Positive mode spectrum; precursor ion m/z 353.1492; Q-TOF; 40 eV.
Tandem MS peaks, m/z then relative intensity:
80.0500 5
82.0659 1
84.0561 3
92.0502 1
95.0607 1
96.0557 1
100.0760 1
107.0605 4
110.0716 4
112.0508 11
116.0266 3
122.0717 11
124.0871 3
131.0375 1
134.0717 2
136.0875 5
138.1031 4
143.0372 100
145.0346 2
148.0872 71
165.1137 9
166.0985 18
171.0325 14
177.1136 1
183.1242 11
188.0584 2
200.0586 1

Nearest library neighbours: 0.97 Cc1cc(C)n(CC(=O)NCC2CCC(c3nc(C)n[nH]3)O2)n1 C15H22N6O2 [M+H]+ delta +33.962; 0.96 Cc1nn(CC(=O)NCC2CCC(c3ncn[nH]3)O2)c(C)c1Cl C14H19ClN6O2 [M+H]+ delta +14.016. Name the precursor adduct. [M+H]+. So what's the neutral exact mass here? 352.1415. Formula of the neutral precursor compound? C15H21ClN6O2. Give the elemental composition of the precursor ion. C15H22ClN6O2+. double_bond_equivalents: 8. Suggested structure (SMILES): Cc1n[nH]c(C2CCC(CNC(=O)Cn3nc(C)c(Cl)c3C)O2)n1.
